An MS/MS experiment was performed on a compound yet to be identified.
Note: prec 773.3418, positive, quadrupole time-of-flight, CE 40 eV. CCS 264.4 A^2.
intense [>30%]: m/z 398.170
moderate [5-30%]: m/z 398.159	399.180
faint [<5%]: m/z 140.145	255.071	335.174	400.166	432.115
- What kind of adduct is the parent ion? [2M+Na]+
- What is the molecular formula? C17H24F3N3O3
- Give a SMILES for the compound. CCc1[nH]c(C(=O)N2CCCN(CC(F)(F)F)CC2)c(C)c1C(=O)OC
